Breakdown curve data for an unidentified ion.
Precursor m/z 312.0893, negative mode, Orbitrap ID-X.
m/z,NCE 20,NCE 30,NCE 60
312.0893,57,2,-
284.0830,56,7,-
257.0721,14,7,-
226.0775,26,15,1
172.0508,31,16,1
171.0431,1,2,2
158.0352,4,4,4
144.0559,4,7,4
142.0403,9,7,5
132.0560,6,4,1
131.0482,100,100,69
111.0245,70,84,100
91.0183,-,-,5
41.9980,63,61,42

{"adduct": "[M-H]-", "fragments": "41.9980 CNO-", "formula": "C15H12FN5O2", "smiles": "O=C(COc1ccc(F)cc1)Nc1ccc(-n2cnnn2)cc1"}
